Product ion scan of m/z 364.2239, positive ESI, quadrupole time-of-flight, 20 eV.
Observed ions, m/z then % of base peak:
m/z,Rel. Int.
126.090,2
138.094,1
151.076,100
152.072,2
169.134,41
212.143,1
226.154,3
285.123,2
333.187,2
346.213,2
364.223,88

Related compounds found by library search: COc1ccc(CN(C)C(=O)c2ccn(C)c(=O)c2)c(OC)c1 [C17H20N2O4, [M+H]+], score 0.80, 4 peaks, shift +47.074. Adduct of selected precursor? [M+H]+. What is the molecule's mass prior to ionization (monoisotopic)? 363.2158. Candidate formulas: C12H26F5N7 (-1.0 ppm), C19H29N3O4 (+2.2 ppm), C18H34ClNO4 (-2.8 ppm), C17H26FN7O (-4.6 ppm), C16H30F5NO2 (-8.4 ppm); 30 CHNOPSFCl formulas within 10 ppm. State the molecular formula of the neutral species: C19H29N3O4. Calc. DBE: 7. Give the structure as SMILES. CNC(=O)C1CCCC1NC(C)C(=O)NCc1ccc(OC)c(OC)c1. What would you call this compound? 2-[(1-{[(3,4-dimethoxyphenyl)methyl]carbamoyl}ethyl)amino]-N-methylcyclopentane-1-carboxamide.
